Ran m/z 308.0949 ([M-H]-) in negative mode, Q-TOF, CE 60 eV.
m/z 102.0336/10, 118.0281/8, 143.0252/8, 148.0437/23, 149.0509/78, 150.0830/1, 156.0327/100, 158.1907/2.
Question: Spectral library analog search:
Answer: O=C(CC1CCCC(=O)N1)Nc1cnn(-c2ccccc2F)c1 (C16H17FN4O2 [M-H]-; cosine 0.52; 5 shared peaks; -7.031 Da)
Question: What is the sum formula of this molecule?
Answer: C16H12FN5O
Question: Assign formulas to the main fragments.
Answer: 118.0281 C7H4NO-, 102.0336 C7H4N-
Question: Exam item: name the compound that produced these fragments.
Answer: 2-{[1-(2-fluoro-5-methylphenyl)-1H-1,2,3,4-tetrazol-5-yl]methoxy}benzonitrile
Question: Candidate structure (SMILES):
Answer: c1(OCc2nnnn2-c2cc(C)ccc2F)ccccc1C#N
